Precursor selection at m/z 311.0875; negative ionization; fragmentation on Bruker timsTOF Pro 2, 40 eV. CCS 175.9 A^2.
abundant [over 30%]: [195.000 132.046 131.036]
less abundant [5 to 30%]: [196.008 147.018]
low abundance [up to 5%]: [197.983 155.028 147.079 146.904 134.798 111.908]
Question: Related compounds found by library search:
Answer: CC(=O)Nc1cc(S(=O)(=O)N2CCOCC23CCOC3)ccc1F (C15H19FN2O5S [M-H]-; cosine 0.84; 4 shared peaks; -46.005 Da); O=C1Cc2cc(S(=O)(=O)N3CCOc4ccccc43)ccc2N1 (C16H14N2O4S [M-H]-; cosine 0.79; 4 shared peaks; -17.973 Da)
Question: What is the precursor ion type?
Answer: [M-H]-
Question: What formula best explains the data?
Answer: C14H17FN2O3S
Question: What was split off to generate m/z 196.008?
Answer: C6H10FN
Question: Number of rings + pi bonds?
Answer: 7
Question: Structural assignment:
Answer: C#CC(C)(CC)NS(=O)(=O)c1ccc(F)c(NC(C)=O)c1
Question: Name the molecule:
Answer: N-{2-fluoro-5-[(3-methylpent-1-yn-3-yl)sulfamoyl]phenyl}acetamide
